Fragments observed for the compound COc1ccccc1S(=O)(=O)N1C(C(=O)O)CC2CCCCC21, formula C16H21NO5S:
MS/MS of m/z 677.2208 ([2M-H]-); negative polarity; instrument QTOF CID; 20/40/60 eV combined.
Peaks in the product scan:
338.1073 999 C16H20NO5S-
171.0133 157 C7H7O3S-
171.0088 151
107.0517 56 C7H7O-
132.0497 30 C5H10NOS-
107.0537 26
CCS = 241.2
